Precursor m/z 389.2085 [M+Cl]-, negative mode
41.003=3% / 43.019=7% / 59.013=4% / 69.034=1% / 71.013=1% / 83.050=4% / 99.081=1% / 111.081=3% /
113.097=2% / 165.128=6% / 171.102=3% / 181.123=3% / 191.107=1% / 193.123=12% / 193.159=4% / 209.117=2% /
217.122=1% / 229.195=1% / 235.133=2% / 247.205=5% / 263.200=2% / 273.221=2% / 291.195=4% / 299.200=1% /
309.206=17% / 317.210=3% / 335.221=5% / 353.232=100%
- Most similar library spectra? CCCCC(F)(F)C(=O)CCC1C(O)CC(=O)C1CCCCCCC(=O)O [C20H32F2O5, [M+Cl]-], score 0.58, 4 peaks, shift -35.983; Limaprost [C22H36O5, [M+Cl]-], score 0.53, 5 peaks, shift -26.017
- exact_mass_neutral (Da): 354.2406
- Predicted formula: C20H34O5
- Which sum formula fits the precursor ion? C20H34ClO5-
- Any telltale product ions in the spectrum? 59.013 = acetate or sugar cross-ring ion
- Chemical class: Lipids and lipid-like molecules > Fatty Acyls > Eicosanoids
- Please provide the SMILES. OC1CC(O)C(C=CC(O)CCCCC)C1CC=CCCCC(=O)O
- Structure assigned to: (Z)-7-[(1R,3R,5S)-3,5-dihydroxy-2-[(E,3S)-3-hydroxyoct-1-enyl]cyclopentyl]hept-5-enoic acid
- Organism(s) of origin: Larix sibirica, Homo sapiens, among others
- Instrument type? Orbitrap ID-X, MSn scans merged into one pseudo-MS2
- Collision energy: NCE 15/20/40/60 merged
